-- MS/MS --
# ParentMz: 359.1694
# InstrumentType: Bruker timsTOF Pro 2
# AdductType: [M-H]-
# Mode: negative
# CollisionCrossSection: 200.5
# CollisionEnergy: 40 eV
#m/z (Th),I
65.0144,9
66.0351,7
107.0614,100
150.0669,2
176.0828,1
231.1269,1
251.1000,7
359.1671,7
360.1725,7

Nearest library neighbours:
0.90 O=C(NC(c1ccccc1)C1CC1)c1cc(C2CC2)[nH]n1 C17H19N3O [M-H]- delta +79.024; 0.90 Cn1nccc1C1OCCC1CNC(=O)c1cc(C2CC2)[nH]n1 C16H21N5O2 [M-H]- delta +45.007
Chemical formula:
C19H22F2N4O
Formula, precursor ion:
C19H21F2N4O-
Putative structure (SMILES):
N(C(=O)c1cc(C2CC2)[nH]n1)C1CCN(Cc2ccc(F)c(F)c2)CC1
